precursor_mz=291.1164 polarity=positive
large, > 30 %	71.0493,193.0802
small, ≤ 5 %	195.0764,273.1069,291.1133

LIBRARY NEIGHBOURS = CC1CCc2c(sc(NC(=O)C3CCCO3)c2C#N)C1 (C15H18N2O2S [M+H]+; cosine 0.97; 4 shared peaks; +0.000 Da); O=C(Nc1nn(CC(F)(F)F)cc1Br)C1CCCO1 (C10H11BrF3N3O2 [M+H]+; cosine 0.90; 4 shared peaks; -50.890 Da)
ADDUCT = [M+H]+
CANDIDATE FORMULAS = C15H18N2O2S (+0.8 ppm), C14H20ClFO3 (+2.1 ppm), C10H19ClN6S (+3.7 ppm), C10H18F4N2OS (+5.3 ppm); 37 CHNOPSFCl formulas within 10 ppm
FORMULA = C15H18N2O2S
NAME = N-{3-cyano-4H,5H,6H,7H,8H-cyclohepta[b]thiophen-2-yl}oxolane-2-carboxamide
SMILES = c12c(sc(NC(=O)C3CCCO3)c1C#N)CCCCC2
INSTRUMENT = Bruker timsTOF Pro 2
COLLISION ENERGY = 20 eV
CCS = 168.4
